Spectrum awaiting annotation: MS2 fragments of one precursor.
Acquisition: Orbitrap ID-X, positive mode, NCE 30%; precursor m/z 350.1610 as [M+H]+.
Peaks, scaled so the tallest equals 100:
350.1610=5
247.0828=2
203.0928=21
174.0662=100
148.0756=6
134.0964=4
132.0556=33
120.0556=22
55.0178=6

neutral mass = 349.1539
precursor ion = C19H20N5O2+
fragments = 174.0662 C9H8N3O+, 132.0556 C7H6N3+, 120.0556 C6H6N3+
formula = C19H19N5O2
rdbe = 13
groups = urea, benzene ring, pyridine
smiles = Cc1ccc(NC(=O)N2CC(c3nc(-c4cccnc4)no3)C2)cc1C
